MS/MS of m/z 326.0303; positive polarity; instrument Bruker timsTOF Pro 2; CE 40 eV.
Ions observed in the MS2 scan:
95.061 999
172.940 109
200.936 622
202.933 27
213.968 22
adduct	[M+H]+
formula	C13H13BrFN3O
smiles	CN(Cc1cnn(C)c1)C(=O)c1cc(F)cc(Br)c1
name	3-bromo-5-fluoro-N-methyl-N-[(1-methyl-1H-pyrazol-4-yl)methyl]benzamide
